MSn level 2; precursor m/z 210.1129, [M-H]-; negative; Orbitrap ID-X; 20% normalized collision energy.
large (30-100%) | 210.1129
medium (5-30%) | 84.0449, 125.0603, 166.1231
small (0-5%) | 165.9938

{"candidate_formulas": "C5H18N5O2P (+1.7 ppm), C9H19F2NS (-2.1 ppm), C11H17NO3 (-3.2 ppm); 4 CHNOPSFCl formulas within 5 ppm", "formula": "C11H17NO3", "fragments": "166.1231 C10H16NO-, 125.0603 C7H9O2-, 84.0449 C4H6NO-", "smiles": "O=C(O)C1CCC(NC(=O)C2CC2)CC1"}
